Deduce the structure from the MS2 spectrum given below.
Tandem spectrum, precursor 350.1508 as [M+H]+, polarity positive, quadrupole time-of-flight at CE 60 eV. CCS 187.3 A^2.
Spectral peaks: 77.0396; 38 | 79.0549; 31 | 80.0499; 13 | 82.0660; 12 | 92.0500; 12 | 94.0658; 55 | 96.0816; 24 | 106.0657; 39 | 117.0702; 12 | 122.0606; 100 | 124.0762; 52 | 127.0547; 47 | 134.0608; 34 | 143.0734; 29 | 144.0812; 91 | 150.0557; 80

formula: C20H19N3O3
smiles: O=C(CNC(=O)c1noc2c1CCCC2)Nc1cccc2ccccc12
